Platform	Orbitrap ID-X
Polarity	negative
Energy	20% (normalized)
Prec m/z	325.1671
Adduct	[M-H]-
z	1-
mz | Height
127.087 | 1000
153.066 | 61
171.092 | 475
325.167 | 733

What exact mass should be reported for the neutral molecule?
326.1743
Chemical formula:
C18H22N4O2
Which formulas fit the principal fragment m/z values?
171.092 C11H11N2-; 153.066 C7H9N2O2-; 127.087 C6H11N2O-
Substructure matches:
amide, urea, benzene ring, pyridine, piperidine
Compound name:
N1-(2-ethylquinolin-4-yl)piperidine-1,3-dicarboxamide
Which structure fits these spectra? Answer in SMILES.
CCc1cc(NC(=O)N2CCCC(C(N)=O)C2)c2ccccc2n1
